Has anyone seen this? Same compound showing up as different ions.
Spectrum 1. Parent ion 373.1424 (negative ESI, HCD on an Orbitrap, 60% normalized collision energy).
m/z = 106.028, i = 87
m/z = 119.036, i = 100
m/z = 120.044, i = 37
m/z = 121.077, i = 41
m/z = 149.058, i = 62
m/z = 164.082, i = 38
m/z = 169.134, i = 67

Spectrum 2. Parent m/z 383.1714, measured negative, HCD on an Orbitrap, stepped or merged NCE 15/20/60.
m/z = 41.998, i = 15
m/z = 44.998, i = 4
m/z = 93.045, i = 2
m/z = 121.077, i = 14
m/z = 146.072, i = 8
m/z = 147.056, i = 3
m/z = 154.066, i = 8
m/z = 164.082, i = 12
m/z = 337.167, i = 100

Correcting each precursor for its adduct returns 338.1730 from 373.1424 as [M+Cl]-, 338.1732 from 383.1714 as [M+HCOO]-.
Neutral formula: C19H22N4O2. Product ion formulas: from the [M+Cl]- precursor, 164.082 C8H10N3O-; 121.077 C7H9N2-. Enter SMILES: O=C(NC(CO)Cc1c[nH]c2ccccc12)C1CCc2nccn2C1.
